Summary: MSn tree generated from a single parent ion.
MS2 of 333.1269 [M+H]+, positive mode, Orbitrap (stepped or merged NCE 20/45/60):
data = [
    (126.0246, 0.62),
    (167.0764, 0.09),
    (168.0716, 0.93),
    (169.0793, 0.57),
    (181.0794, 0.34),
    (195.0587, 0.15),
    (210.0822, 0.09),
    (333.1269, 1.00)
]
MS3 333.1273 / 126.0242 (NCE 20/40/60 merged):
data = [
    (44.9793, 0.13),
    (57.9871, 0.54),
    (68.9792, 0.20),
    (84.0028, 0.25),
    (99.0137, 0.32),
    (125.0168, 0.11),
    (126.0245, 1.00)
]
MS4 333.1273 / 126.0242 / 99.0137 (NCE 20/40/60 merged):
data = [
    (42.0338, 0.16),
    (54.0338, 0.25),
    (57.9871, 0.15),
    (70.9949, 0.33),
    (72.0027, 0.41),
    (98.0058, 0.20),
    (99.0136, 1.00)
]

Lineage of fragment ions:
C17H21N2O3S+, minus C12H15O3 gives C5H6N2S+, minus CHN gives C4H5NS+
1. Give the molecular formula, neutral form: C17H20N2O3S
2. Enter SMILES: COc1ccc(OCC(=O)Nc2nc3c(s2)CC(C)CC3)cc1
